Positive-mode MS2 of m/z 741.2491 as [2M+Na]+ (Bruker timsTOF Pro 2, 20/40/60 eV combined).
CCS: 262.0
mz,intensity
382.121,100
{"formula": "C18H21N3O3S"}
